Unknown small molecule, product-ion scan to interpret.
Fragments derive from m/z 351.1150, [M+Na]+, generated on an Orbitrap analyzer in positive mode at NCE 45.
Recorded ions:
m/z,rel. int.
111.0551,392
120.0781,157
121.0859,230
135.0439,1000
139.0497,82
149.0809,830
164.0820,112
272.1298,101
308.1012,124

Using [M+Na]+, the arithmetic 351.1150 - 22.9892 gives 328.1258 Da for M.
Formula: C15H21FN2O3S, +0.3 ppm, RDBE 6 (one of 29 candidates at 5 ppm).
The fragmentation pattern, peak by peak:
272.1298 C14H18FN2NaO+, loss of CH3O2S
149.0809 C7H12NNaO+, loss of C8H9FNO2S
120.0781 C6H11NNa+, loss of C9H10FNO3S
Fragmentation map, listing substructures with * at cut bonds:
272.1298 *N(CC(=O)N1CCC(C)CC1)c1cccc(F)c1
149.0809 *C(=O)N1CCC(C)CC1
120.0781 *N1CCC(C)CC1
Structure: CC1CCN(C(=O)CN(c2cccc(F)c2)S(C)(=O)=O)CC1 (C15H21FN2O3S).
